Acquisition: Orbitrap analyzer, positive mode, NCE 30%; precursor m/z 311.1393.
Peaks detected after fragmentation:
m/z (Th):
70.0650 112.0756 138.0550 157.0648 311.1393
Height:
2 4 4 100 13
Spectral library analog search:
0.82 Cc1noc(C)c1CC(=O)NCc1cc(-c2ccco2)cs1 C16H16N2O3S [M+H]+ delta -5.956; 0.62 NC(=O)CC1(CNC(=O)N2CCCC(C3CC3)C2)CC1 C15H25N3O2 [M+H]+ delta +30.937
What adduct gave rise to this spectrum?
[M+H]+
Mass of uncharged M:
310.1317
Formulas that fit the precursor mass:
C9H20FN6O3P (+0.5 ppm), C18H18N2O3 (+0.9 ppm), C11H18N8OS (-1.3 ppm), C10H19F5N2O3 (+1.4 ppm); 21 CHNOPSFCl formulas within 5 ppm
Identify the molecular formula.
C18H18N2O3
Major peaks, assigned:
157.0648 C11H9O+, 138.0550 C7H8NO2+, 112.0756 C6H10NO+
Which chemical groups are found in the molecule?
amide; benzene ring; furan
Suggested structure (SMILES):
C(=O)(Cc1c(C)noc1C)NCc1ccc(-c2ccoc2)cc1
